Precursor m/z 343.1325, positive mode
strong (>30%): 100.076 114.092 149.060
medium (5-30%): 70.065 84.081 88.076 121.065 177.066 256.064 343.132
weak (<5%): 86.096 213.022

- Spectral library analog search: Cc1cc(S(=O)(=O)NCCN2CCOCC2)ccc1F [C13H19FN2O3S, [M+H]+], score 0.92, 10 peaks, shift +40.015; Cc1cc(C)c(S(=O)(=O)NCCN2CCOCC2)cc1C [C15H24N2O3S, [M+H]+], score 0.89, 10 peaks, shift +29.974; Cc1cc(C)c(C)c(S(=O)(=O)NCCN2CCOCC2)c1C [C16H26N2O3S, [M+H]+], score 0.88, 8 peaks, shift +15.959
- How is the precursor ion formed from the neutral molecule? [M+H]+
- Which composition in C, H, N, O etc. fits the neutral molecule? C15H22N2O5S
- What's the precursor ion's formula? C15H23N2O5S+
- For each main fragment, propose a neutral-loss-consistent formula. 256.064 C11H14NO4S+, 149.060 C9H9O2+, 114.092 C6H12NO+, 100.076 C5H10NO+, 70.065 C4H8N+
- What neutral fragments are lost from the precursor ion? C4H9NO (morpholine) to 256.064
- Indicative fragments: 100.076 = methylene-morpholinium
- Annotated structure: Cc1cc(C(=O)O)cc(S(=O)(=O)NCCN2CCOCC2)c1C
- Instrument: Bruker timsTOF Pro 2
- Energy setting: 40 eV
- CCS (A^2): 176.2
